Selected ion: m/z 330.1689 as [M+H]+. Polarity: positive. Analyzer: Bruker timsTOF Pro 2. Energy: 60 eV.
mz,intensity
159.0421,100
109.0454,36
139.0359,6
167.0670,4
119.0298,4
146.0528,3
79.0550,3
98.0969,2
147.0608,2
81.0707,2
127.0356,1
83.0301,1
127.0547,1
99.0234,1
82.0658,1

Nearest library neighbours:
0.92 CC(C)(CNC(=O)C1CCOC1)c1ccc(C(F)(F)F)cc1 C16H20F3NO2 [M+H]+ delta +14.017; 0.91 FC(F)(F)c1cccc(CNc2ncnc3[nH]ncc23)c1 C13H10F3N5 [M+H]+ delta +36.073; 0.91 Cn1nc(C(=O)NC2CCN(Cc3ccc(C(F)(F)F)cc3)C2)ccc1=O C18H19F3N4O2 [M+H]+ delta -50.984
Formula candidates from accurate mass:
C13H24N5O3P (-0.2 ppm), C12H20FN7O3 (+1.4 ppm), C12H28NO7P (+3.9 ppm), C17H22F3NO2 (+4.1 ppm), C14H23N3O6 (+8.9 ppm); 36 CHNOPSFCl formulas within 10 ppm
Which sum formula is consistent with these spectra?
C17H22F3NO2
Formula, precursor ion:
C17H23F3NO2+
Resolved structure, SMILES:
CC1CC(C(=O)O)CCN1CCCc1ccc(C(F)(F)F)cc1
What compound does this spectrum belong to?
rac-(2R,4R)-2-methyl-1-{3-[4-(trifluoromethyl)phenyl]propyl}piperidine-4-carboxylic acid
